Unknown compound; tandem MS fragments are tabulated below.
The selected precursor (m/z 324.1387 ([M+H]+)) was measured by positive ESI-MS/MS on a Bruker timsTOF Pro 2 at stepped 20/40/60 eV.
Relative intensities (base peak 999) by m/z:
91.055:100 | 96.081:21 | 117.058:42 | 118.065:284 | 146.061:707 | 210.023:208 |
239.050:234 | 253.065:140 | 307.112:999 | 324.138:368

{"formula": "C15H21N3O3S", "smiles": "CC1CC(N)CCN1S(=O)(=O)c1ccc2c(c1)C(=O)NCC2", "name": "7-[(4-amino-2-methylpiperidin-1-yl)sulfonyl]-1,2,3,4-tetrahydroisoquinolin-1-one"}
